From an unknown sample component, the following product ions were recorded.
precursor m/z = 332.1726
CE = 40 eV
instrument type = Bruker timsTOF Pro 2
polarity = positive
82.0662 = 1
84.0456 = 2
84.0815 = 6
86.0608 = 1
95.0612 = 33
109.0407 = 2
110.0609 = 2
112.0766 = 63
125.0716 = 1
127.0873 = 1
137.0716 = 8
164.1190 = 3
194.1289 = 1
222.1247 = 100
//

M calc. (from [M+H]+): 332.1726 - 1.0073 = 331.1653 Da
Got 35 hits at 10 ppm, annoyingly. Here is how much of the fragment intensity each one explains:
C13H22FN5O4 -0.8 ppm, 100%
C14H26N3O4P -2.3 ppm, 100%
C16H21N5O3 +2.7 ppm, 100%
C15H26ClN3O3 -2.9 ppm, 100%
Coverage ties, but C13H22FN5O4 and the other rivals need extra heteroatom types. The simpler C16H21N5O3 is right (+2.7 ppm; RDBE 9).
MS2 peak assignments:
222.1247 C11H16N3O2+, loss of C5H6N2O
137.0716 C7H9N2O+, loss of C9H13N3O2
112.0766 C6H10NO+, loss of C10H12N4O2
95.0612 C5H7N2+, loss of C11H15N3O3
84.0815 C5H10N+, loss of C11H12N4O3
Give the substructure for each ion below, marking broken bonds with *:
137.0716 *CC(*)c1nc(C2CC2)no1
112.0766 *CN1CC(*)OC(C)C1
Correct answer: CC1CN(Cc2nc(C3CC3)no2)CC(c2nc(C3CC3)no2)O1 with formula C16H21N5O3
